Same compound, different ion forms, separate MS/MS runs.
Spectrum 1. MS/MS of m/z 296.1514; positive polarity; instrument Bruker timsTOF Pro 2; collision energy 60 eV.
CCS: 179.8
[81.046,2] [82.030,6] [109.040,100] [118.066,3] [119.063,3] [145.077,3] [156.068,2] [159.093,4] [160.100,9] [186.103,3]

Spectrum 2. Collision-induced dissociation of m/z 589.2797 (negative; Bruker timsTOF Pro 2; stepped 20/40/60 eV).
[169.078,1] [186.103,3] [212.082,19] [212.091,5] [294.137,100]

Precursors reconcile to 295.1441 from 296.1514 as [M+H]+, 295.1435 from 589.2797 as [2M-H]-.
Elemental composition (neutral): C16H17N5O
Assign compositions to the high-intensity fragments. from the [2M-H]- precursor, 294.137 C16H16N5O-; 212.082 C12H10N3O-; 186.103 C11H12N3-
Structure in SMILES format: Cc1nc(-c2cccc(NC(=O)c3cnn(C)c3)c2)[nH]c1C
Proposed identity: N-[3-(4,5-dimethyl-1H-imidazol-2-yl)phenyl]-1-methyl-1H-pyrazole-4-carboxamide
